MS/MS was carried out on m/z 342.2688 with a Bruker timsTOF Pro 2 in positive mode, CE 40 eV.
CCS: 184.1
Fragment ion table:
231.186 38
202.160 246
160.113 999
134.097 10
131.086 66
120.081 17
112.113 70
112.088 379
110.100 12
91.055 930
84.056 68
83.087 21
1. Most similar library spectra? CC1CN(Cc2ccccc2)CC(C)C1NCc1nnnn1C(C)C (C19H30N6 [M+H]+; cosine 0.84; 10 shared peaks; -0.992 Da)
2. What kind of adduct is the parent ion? [M+H]+
3. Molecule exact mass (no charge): 341.2579
4. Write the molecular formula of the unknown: C20H31N5
5. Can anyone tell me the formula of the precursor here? C20H32N5+
6. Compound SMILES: CCn1c(C)nnc1CNC1C(C)CN(Cc2ccccc2)CC1C
